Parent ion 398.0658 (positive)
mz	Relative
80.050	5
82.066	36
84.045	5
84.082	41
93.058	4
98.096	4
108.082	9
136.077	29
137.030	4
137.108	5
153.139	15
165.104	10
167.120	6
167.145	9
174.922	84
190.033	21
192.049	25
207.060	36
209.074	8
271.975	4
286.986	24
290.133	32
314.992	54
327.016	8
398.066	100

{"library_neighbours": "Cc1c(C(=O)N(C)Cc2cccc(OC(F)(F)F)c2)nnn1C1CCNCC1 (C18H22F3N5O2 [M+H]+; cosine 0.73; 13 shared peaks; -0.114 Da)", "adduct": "[M+H]+", "neutral_mass": "397.0572", "formula": "C15H20BrN5OS", "precursor_ion": "C15H21BrN5OS+", "fragments": "314.992 C10H12BrN4OS+, 174.922 C5H4BrS+, 84.082 C5H10N+", "diagnostic_ions": "84.082 = tetrahydropyridinium (piperidine type)", "smiles": "Cc1c(C(=O)N(C)Cc2csc(Br)c2)nnn1C1CCNCC1", "instrument": "Bruker timsTOF Pro 2", "collision_energy": "stepped 20/40/60 eV", "ccs": "184.1"}
